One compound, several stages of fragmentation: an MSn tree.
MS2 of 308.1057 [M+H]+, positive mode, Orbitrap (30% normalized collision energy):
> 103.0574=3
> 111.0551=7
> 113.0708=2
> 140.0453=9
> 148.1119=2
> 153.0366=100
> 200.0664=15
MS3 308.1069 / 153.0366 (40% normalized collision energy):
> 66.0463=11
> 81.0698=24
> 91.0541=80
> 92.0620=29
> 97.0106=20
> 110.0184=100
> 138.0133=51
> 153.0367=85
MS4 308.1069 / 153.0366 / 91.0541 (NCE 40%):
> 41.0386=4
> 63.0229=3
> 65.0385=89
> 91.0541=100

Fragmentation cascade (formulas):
C14H18N3O3S+, minus C6H9N3O2 gives C8H9OS+, minus CH2OS gives C7H7+
Q: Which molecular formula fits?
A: C14H17N3O3S
Q: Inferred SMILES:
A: O=C(c1cc(C)c(CC)s1)N1CCN2C(=O)NC(=O)C2C1
